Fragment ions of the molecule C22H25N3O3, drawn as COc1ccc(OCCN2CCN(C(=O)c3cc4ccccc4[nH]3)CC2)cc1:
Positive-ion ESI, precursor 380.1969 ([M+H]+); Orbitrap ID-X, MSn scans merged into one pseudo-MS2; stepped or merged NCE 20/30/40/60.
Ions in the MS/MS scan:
ms2 <- data.frame(productMz = c(56.049, 63.023, 70.065, 84.081, 85.076, 86.084, 89.039, 99.092, 113.107, 116.049, 144.044, 151.075, 187.087, 237.160, 263.139, 380.198),
  intensity = c(4, 5, 2, 4, 4, 4, 52, 3, 21, 13, 47, 2, 9, 100, 5, 8),
  ion = c("C3H6N+", "C5H3+", "C4H8N+", "C5H10N+", "C4H9N2+", "C4H10N2+", "C7H5+", "C5H11N2+", "C6H13N2+", "C8H6N+", "C9H6NO+", "C9H11O2+", "C11H11N2O+", "C13H21N2O2+", "C14H19N2O3+", "C22H26N3O3+"))
